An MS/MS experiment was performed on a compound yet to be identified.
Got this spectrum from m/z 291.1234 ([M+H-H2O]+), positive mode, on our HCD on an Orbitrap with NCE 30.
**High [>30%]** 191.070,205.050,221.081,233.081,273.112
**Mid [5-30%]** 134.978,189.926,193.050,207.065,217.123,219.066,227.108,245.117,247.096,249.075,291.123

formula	C16H20O6
smiles	COc1cc(OC)c2c(=O)oc(CC(O)CC(C)O)cc2c1
